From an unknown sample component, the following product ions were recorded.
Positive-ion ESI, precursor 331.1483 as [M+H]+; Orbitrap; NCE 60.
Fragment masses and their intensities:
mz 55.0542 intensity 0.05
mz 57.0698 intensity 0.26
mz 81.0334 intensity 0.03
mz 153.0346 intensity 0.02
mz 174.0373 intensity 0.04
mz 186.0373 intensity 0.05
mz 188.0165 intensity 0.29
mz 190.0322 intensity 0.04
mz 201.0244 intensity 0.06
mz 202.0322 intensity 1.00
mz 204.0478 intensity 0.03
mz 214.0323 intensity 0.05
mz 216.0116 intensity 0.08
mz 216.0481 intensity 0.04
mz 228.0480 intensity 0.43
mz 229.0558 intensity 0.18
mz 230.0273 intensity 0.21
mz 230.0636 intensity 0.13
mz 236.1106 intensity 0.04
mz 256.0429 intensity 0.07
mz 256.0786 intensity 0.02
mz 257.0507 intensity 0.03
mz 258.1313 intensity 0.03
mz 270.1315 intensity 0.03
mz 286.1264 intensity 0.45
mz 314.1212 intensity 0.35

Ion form [M+H]+; neutral M computed as 331.1483 - 1.0073 = 330.1410.
Accurate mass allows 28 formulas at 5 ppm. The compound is C18H22N2O2S (+2.5 ppm, 9 rings plus double bonds).
Observed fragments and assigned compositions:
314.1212 C18H20NO2S+, loss of ammonia (H3N)
286.1264 C17H20NOS+, loss of formamide (or NH3 + CO) (CH3NO)
230.0636 C13H12NOS+, loss of C5H11NO
230.0273 C12H8NO2S+, loss of C6H15N
229.0558 C13H11NOS+, loss of C5H12NO
228.0480 C13H10NOS+, loss of C5H13NO
202.0322 C11H8NOS+, loss of C7H15NO
188.0165 C10H6NOS+, loss of C8H17NO
57.0698 C4H9+, loss of C14H14N2O2S; butyl cation
Candidate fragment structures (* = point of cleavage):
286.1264 *c1c(NC(*)c2ccco2)sc2c1CCC(C(C)(C)C)C2
57.0698 *C(C)(C)C
Our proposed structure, CC(C)(C)C1CCc2c(sc3c2C(=O)NC(c2ccco2)N3)C1, matches the formula C18H22N2O2S.
